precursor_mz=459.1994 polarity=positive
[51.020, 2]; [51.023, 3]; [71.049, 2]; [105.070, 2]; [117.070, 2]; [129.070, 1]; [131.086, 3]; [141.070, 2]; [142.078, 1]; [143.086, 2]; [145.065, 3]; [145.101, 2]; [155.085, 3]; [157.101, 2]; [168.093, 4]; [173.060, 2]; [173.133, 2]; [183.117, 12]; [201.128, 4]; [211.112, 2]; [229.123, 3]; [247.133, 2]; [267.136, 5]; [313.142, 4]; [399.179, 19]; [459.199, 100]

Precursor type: [M+Na]+. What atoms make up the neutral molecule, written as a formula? C23H32O8. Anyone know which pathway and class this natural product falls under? Terpenoids > Sesquiterpenoids > Germacrane sesquiterpenoids. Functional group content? ester, lactone. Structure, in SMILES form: O(C(C)=O)C1C(C(C)CCCOC(C)=O)=C(COC(=O)C(C)C)CC2OC(=O)C(=C)C21. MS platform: Orbitrap ID-X. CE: stepped or merged NCE 20/45/60.
